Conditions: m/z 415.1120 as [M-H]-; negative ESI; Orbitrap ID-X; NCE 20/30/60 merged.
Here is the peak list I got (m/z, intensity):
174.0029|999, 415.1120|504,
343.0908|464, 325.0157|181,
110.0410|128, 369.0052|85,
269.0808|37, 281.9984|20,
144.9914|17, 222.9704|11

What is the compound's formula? C21H21FN2O4S
Enter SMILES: O=C(O)CCn1c2c(c3ccccc31)CC(NS(=O)(=O)c1ccc(F)cc1)CC2
Record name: Ramatroban
